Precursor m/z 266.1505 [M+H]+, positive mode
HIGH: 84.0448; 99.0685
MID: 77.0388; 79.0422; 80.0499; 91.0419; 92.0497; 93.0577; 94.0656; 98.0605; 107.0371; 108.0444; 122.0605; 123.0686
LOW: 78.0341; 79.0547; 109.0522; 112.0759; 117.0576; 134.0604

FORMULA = C13H19N3O3
PRECURSOR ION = C13H20N3O3+
FRAGMENTS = 99.0685 C5H9NO+; 84.0448 C4H6NO+; 79.0422 C5H5N+
SMILES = COc1cccc(CN2CCOC(C)C2C(N)=O)n1
INSTRUMENT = Bruker timsTOF Pro 2
COLLISION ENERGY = 60 eV
